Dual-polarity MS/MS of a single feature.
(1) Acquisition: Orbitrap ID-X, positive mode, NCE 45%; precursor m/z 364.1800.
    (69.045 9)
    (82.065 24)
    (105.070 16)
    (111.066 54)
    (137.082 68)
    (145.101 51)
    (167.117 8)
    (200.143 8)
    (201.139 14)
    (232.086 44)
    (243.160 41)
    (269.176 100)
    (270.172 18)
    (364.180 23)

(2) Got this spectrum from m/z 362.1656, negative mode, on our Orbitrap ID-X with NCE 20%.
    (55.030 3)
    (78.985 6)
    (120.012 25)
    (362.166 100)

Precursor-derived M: 363.1727 from 364.1800 as [M+H]+, 363.1729 from 362.1656 as [M-H]-.
Which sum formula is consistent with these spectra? C17H25N5O2S. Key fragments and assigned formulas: from the [M-H]- precursor, 120.012 C3H6NO2S-, 78.985 CH3O2S-. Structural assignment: Cc1ccc(C2CCN(c3nnc(C(C)NS(C)(=O)=O)n3C)C2)cc1. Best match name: N-(1-{4-methyl-5-[3-(4-methylphenyl)pyrrolidin-1-yl]-4H-1,2,4-triazol-3-yl}ethyl)methanesulfonamide.
